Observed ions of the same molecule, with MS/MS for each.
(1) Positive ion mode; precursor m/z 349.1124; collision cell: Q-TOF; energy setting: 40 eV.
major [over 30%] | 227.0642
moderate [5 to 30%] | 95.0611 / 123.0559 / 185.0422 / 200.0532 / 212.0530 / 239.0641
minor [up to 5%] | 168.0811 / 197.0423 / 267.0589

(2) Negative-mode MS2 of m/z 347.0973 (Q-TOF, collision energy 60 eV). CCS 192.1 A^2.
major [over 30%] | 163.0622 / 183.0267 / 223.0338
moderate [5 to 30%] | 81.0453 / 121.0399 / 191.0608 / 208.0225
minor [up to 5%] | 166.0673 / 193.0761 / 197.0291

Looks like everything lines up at 348.1051 from 349.1124 as [M+H]+, 348.1046 from 347.0973 as [M-H]- neutral.
{"formula": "C19H16N4OS", "fragments": "from the [M+H]+ precursor, 239.0641 C14H11N2S+, 227.0642 C13H11N2S+, 212.0530 C13H10NS+, 123.0559 C6H7N2O+, 95.0611 C5H7N2+", "smiles": "Cc1cnn(CC(=O)Nc2nc(-c3ccc4ccccc4c3)cs2)c1"}
